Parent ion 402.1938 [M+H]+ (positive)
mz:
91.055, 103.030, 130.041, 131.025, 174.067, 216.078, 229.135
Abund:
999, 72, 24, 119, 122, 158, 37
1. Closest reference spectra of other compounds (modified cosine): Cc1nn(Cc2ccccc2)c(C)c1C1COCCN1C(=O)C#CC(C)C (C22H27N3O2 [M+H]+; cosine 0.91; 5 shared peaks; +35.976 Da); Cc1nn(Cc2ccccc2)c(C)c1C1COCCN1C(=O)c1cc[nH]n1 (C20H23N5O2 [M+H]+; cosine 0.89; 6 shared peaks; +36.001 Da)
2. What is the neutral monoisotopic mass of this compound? 401.1852
3. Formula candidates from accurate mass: C23H23N5O2 (+3.4 ppm), C14H26F3N5O5 (-5.2 ppm), C17H25F6N3O (-9.1 ppm); 83 CHNOPSFCl formulas within 10 ppm
4. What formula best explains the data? C23H23N5O2
5. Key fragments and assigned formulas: 229.135 C14H17N2O+; 216.078 C11H10N3O2+; 174.067 C9H8N3O+; 131.025 C7H3N2O+; 103.030 C6H3N2+; 91.055 C7H7+
6. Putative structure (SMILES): Cc1nn(Cc2ccccc2)c(C)c1C1COCCN1C(=O)c1ccc(C#N)cn1
7. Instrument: Bruker timsTOF Pro 2
8. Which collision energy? 40 eV
9. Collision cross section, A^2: 203.5
